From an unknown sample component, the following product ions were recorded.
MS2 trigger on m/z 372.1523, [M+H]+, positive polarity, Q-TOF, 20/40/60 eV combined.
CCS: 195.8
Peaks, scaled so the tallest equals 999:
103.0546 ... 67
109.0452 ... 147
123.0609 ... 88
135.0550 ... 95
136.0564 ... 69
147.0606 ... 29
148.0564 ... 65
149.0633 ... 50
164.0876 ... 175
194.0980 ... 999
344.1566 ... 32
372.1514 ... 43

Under [M+H]+, neutral M equals 372.1523 - 1.0073 = 371.1450 Da.
Mass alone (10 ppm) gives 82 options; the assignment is C20H19F2N3O2, error +1.3 ppm, RDBE 12.
Identify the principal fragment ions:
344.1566 C19H20F2N3O+, loss of carbon monoxide (CO)
194.0980 C11H13FNO+, loss of C9H7FN2O
164.0876 C10H11FN+, loss of C10H9FN2O2
149.0633 C9H8FN+, loss of C11H12FN2O2
123.0609 C8H8F+, loss of C12H12FN3O2
109.0452 C7H6F+, loss of C13H14FN3O2; fluorobenzyl
103.0546 C8H7+, loss of C12H13F2N3O2
Q: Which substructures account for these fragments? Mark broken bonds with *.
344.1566 *CN(Cc1nc(-c2ccc(C)c(F)c2)no1)CC(*)c1ccc(F)cc1
194.0980 *CN1CCOC(c2ccc(F)cc2)C1
123.0609 *CC(*)c1ccc(F)cc1
109.0452 *c1ccc(C)c(F)c1
Taken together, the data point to 4-{[3-(3-fluoro-4-methylphenyl)-1,2,4-oxadiazol-5-yl]methyl}-2-(4-fluorophenyl)morpholine (C20H19F2N3O2; Cc1ccc(-c2noc(CN3CCOC(c4ccc(F)cc4)C3)n2)cc1F).
